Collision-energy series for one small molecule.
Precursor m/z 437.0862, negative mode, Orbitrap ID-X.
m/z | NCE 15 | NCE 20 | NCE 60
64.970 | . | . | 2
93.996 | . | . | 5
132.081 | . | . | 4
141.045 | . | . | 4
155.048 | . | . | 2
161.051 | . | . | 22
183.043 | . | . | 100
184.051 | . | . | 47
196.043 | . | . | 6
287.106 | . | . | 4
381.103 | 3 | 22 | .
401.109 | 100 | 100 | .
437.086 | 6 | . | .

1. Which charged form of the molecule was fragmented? [M+Cl]-
2. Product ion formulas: 401.109 C19H18FN4O3S-; 381.103 C19H17N4O3S-; 184.051 C10H6N3O-
3. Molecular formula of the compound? C19H19FN4O3S
4. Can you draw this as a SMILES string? CNS(=O)(=O)c1cccc(C(C)NC(=O)c2cn[nH]c2-c2ccccc2F)c1
